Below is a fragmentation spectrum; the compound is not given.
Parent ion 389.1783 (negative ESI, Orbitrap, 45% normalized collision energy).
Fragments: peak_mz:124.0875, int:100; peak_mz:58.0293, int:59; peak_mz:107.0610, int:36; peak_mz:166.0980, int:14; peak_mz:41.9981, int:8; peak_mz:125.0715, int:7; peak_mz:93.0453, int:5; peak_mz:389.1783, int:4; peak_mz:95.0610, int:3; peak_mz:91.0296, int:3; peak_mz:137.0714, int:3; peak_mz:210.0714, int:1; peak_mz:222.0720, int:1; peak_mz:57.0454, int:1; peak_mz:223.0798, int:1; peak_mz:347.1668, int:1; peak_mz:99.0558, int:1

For [M-H]- the neutral molecule weighs 389.1783 + 1.0073 = 390.1856.
Accurate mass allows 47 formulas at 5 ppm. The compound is C23H23FN4O (0.0 ppm, 14 rings plus double bonds).
Identify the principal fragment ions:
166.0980 C8H12N3O-, loss of C15H10FN
124.0875 C6H10N3-, loss of C17H12FNO
107.0610 C6H7N2-, loss of C17H15FN2O
95.0610 C5H7N2-, loss of C18H15FN2O
93.0453 C5H5N2-, loss of C18H17FN2O
91.0296 C5H3N2-, loss of C18H19FN2O
58.0293 C2H4NO-, loss of C21H18FN3
41.9981 CNO-, loss of C22H22FN3; cyanate
The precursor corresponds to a C23H23FN4O species with structure Cn1cc(CCNC(=O)CCc2c(-c3ccccc3)[nH]c3ccc(F)cc23)cn1.
